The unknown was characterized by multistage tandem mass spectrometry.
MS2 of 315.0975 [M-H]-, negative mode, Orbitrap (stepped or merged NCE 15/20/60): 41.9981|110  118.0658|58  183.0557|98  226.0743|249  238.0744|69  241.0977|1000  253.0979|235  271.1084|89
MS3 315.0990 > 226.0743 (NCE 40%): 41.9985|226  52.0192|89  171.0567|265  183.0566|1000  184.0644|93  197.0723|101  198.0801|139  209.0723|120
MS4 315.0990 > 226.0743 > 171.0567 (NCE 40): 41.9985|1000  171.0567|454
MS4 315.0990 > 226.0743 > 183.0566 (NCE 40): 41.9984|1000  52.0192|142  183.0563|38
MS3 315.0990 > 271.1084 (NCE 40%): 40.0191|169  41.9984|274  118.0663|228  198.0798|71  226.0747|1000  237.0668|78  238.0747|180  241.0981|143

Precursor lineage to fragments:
C16H15N2O5- -(C3H5O3)-> C13H10N2O2- -(C2H3O)-> C11H7N2O-
C16H15N2O5- -(CO2)-> C15H15N2O3-
{"formula": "C16H16N2O5", "smiles": "c1(C(=O)NC(C)(C(=O)O)c2ccccc2)noc2c1COCC2"}
